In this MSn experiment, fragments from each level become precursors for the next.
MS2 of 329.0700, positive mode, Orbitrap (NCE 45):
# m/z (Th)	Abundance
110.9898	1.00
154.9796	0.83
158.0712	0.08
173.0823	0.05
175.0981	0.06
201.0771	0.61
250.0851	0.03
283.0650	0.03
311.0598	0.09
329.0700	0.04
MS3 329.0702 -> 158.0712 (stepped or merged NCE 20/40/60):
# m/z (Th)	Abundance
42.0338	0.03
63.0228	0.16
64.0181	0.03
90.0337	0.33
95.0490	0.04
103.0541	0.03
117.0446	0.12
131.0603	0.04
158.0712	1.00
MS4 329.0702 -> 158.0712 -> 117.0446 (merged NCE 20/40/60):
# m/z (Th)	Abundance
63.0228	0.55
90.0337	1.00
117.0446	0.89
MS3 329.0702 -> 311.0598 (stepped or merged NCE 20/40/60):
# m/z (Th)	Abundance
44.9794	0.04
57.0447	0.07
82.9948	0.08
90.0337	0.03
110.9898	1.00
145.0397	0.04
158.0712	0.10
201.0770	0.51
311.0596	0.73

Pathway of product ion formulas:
C15H13N4O3S+ -(C6H5NO3S)-> C9H8N3+ -(C2H3N)-> C7H5N2+
C15H13N4O3S+ -(H2O)-> C15H11N4O2S+
Which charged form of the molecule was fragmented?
[M+H]+
Which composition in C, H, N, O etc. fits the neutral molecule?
C15H12N4O3S
What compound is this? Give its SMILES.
c1(NC(=O)c2ccc(C(=O)O)s2)cccc(-c2n[nH]c(C)n2)c1
